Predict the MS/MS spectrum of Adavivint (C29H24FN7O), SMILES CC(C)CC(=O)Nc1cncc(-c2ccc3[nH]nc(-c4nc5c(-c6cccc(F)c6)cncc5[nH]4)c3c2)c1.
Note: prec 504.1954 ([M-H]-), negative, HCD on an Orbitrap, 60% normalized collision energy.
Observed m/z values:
tall, over 30%: 364.111 / 391.122 / 392.125 [C22H14N7O-] / 476.188
medium, 5 to 30%: 390.118 / 419.128 / 432.126 / 460.133 [C26H15FN7O-] / 504.194 [C29H23FN7O-]
short, up to 5%: 365.119 / 371.117 / 420.136 [C24H15FN7-]
